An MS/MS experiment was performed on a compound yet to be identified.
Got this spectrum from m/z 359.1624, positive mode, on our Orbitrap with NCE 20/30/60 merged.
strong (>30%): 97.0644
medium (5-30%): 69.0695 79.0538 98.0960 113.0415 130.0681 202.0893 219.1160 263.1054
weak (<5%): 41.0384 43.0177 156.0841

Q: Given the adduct [M+H]+, what is the neutral mass? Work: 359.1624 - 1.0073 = 358.1551 Da.
Taking C16H26N2O5S from the 40 candidates at 5 ppm (-3.1 ppm error, RDBE 5).
Annotated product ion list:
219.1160 C9H19N2O2S+, loss of C7H8O3
202.0893 C9H16NO2S+, loss of C7H11NO3
130.0681 C6H12NS+, loss of C10H15NO5
98.0960 C6H12N+, loss of C10H15NO5S
97.0644 C6H9O+, loss of C10H18N2O4S
79.0538 C6H7+, loss of C10H20N2O5S
69.0695 C5H9+, loss of C11H18N2O5S
Q: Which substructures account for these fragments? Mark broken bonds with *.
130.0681 *CCCCSCC(*)N
97.0644 *C(=O)C1CC1(C)C
69.0695 *C1CC1(C)C
Chemical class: Organic acids and derivatives > Carboxylic acids and derivatives > Amino acids, peptides, and analogues
We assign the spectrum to Cilastatin, formula C16H26N2O5S, SMILES C(CCCCSCC(N)C(=O)O)=C(NC(=O)C1CC1(C)C)C(=O)O.
